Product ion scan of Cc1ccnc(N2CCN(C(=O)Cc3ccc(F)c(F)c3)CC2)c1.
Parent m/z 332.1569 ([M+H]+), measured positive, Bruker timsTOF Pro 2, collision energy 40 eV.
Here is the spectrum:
| m/z | rel. int. | ion |
|---|---|---|
| 92.050 | 3 | C6H6N+ |
| 109.076 | 7 | C6H9N2+ |
| 127.036 | 41 | C7H5F2+ |
| 133.076 | 2 | C8H9N2+ |
| 135.092 | 100 | C8H11N2+ |
| 161.108 | 6 |  |
| 176.118 | 3 | C10H14N3+ |
| 178.134 | 22 | C10H16N3+ |
| 198.073 | 9 | C10H10F2NO+ |
| 314.147 | 2 | C18H18F2N3+ |
Ion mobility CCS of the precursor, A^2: 166.9
